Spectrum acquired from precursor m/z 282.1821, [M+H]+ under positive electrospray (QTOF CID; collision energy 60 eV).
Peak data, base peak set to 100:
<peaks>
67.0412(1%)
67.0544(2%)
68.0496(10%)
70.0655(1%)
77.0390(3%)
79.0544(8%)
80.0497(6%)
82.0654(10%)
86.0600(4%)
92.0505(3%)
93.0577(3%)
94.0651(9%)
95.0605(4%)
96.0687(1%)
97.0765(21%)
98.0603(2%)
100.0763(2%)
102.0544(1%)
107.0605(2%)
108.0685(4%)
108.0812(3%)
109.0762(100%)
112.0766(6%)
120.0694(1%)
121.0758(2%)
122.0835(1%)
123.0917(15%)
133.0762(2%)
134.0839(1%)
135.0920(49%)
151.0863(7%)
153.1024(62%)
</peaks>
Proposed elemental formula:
C14H23N3O3
What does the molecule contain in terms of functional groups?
amide, morpholine, pyrazole
Propose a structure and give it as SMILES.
n1(CC2CN(C(=O)COCC)CCO2)nc(C)cc1C
